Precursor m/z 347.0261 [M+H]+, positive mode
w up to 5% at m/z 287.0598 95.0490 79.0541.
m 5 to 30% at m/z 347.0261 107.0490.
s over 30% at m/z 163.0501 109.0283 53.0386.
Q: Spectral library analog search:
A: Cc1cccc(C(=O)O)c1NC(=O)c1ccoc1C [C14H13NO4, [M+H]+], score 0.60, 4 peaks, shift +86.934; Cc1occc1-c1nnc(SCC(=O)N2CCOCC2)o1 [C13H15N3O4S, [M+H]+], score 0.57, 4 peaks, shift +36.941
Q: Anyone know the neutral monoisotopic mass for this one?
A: 346.0194
Q: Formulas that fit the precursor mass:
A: C13H12ClFN2O4S (-0.6 ppm), C14H10N4O3S2 (-1.8 ppm), C7H15F4N2O3PS2 (-2.8 ppm), C8H15ClN4O5S2 (+4.6 ppm); 73 CHNOPSFCl formulas within 5 ppm
Q: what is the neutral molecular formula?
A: C14H10N4O3S2
Q: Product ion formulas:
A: 163.0501 C8H7N2O2+; 53.0386 C4H5+
Q: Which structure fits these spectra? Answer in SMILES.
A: n1nc(-c2cccs2)oc1SCc1nnc(-c2ccc(C)o2)o1
Q: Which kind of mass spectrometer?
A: Orbitrap ID-X, MSn scans merged into one pseudo-MS2
Q: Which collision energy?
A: stepped or merged NCE 15/20/40/60
